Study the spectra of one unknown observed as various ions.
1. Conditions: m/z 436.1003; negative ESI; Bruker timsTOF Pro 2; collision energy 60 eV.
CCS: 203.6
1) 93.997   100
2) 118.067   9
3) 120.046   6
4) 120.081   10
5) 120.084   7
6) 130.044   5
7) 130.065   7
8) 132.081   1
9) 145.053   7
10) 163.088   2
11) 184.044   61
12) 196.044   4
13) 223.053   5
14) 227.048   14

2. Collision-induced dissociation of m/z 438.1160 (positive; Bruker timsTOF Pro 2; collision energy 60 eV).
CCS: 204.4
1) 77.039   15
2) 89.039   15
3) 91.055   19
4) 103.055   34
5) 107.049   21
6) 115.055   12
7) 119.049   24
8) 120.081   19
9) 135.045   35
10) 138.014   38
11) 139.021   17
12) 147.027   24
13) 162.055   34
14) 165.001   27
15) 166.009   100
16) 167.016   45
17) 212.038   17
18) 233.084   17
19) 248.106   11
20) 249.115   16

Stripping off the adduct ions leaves 437.1076 from 436.1003 as [M-H]-; 437.1087 from 438.1160 as [M+H]+.
- Formula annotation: C19H23N3O5S2
- Assign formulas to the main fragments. from the [M-H]- precursor, 227.048 C9H11N2O3S-; 184.044 C8H10NO2S-; 120.081 C8H10N-; 118.067 C8H8N-; 93.997 CH4NO2S-
- Resolved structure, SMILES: CNS(=O)(=O)c1ccc(C)c(C(=O)N2CCc3c(cccc3S(=O)(=O)NC)C2)c1
